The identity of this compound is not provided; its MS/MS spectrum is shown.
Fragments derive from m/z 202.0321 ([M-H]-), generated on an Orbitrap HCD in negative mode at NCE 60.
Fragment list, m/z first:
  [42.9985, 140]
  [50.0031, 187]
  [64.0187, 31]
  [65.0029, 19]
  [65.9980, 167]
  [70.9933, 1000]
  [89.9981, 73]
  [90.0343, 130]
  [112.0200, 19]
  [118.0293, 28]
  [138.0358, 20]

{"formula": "C8H7F2NO3", "rdbe": "5", "smiles": "o1c(C2CC2)nc(C(F)F)c1C(=O)O", "name": "2-cyclopropyl-4-(difluoromethyl)-1,3-oxazole-5-carboxylic acid"}
